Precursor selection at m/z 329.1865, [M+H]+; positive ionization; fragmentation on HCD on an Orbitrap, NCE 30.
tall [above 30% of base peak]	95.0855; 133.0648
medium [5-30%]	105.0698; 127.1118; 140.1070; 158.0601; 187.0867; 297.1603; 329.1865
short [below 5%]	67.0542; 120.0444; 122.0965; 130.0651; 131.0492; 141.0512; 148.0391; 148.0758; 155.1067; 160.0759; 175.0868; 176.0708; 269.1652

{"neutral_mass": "328.1787", "precursor_ion": "C19H25N2O3+", "neutral_losses": "CH4O (methanol) to 297.1603", "formula": "C19H24N2O3", "rdbe": "9", "smiles": "COCCC1(c2nc(C3CCOc4ccccc43)no2)CCCC1"}
